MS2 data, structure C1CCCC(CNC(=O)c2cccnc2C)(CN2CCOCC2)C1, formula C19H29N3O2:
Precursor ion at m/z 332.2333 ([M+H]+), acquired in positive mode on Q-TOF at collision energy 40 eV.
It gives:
M/Z,INTENSITY,ion
92.0498,19,C6H6N+
109.1015,12,C8H13+
120.0447,100,C7H6NO+
129.0701,6,
137.0713,20,C7H9N2O+
196.1697,8,C12H22NO+
245.1657,19,C15H21N2O+
332.2334,7,C19H30N3O2+
Collision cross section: 181.4
